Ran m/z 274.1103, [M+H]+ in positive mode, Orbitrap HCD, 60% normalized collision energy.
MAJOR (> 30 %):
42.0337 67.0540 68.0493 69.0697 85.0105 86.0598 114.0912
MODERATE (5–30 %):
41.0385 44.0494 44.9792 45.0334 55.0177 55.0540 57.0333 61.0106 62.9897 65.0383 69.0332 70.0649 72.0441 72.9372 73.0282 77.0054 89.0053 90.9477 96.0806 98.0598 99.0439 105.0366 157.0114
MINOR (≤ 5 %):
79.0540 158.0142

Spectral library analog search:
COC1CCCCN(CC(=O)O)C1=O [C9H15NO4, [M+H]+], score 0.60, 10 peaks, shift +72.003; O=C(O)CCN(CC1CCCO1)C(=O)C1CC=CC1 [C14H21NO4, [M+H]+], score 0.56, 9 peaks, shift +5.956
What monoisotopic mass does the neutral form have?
273.1035
What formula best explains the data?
C12H19NO4S
Fragment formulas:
114.0912 C6H12NO+; 86.0598 C4H8NO+; 85.0105 C4H5S+; 68.0493 C4H6N+; 67.0540 C5H7+
Which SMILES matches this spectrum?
O=C(C1CCCCS1(=O)=O)N1CCOCC12CC2
